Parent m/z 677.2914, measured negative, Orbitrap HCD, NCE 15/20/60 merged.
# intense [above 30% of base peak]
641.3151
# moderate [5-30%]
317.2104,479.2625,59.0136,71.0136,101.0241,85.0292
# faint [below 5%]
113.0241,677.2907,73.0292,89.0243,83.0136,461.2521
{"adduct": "[M+Cl]-", "formula": "C32H50O13", "smiles": "C=C1CC23CCC4C(C)(C(=O)O)CCCC4(C)C2CCC1(OC1OC(CO)C(O)C(O)C1OC1OC(CO)C(O)C(O)C1O)C3", "name": "Steviolbioside"}
